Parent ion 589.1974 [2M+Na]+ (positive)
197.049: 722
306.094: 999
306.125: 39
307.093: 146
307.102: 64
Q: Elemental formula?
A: C14H18FNO2S
Q: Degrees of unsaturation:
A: 6
Q: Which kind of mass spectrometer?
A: Bruker timsTOF Pro 2
Q: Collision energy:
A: 40 eV
Q: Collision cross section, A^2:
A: 241.2
